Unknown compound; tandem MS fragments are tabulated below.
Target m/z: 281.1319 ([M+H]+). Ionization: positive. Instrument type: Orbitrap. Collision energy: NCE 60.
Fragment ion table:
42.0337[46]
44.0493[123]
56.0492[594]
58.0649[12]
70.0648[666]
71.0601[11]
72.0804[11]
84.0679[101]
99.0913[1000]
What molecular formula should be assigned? C12H14F2N6. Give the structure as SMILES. Fc1ccc(-n2nnnc2CN2CCNCC2)cc1F.
